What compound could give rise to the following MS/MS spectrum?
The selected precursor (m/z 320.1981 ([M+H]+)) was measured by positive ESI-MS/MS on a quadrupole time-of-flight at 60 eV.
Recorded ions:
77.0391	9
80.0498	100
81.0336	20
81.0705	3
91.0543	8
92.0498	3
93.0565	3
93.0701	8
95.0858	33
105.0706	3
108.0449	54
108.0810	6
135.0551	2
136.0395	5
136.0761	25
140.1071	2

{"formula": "C17H25N3O3", "smiles": "CCOc1cccc(CC(=O)NCC2CCC(C(N)=O)CC2)n1"}
